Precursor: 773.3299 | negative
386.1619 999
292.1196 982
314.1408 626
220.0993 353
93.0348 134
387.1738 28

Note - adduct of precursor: [2M-H]-. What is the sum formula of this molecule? C21H25NO6. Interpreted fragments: 386.1619 C21H24NO6-; 314.1408 C18H20NO4-; 292.1196 C15H18NO5-; 220.0993 C12H14NO3-; 93.0348 C6H5O-. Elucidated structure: Cc1oc(C(=O)N(CCC(=O)O)C2CCOCC2)cc1COc1ccccc1. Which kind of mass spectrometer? Bruker timsTOF Pro 2. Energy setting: 40 eV. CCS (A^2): 278.6.
